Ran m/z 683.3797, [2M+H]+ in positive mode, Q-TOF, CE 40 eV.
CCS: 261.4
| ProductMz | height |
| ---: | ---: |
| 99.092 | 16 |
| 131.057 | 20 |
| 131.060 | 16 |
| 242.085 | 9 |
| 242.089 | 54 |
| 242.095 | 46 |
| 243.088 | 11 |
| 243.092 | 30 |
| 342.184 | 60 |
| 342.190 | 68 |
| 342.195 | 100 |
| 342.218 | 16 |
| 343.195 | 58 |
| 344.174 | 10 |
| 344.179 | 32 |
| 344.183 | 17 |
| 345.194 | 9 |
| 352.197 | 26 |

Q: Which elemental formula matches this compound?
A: C18H23N5O2
Q: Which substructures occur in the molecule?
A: amide, tertiary amine, benzene ring, piperazine, pyrazole
Q: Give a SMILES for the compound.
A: CN1CCN(C(=O)c2ccc(CNC(=O)c3cnn(C)c3)cc2)CC1
Q: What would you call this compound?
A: 1-methyl-N-{[4-(4-methylpiperazine-1-carbonyl)phenyl]methyl}-1H-pyrazole-4-carboxamide
